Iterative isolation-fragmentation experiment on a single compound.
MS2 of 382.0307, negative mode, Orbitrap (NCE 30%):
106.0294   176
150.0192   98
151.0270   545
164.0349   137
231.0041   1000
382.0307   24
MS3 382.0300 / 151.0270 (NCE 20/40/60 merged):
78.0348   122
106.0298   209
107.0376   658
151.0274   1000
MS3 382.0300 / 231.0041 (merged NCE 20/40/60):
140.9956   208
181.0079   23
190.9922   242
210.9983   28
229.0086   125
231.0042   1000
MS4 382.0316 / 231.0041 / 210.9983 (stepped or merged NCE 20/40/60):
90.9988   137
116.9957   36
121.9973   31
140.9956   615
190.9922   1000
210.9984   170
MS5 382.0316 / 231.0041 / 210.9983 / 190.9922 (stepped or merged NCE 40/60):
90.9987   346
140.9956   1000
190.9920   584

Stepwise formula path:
C15H7F7NO3-, minus C8H2F7 gives C7H5NO3-
C15H7F7NO3-, minus C7H5NO3 gives C8H2F7-, minus FH gives C8HF6-
ADDUCT	[M-H]-
FORMULA	C15H8F7NO3
NAME	Nelonemdaz
SMILES	O=C(O)c1cc(NCc2c(F)c(F)c(C(F)(F)F)c(F)c2F)ccc1O
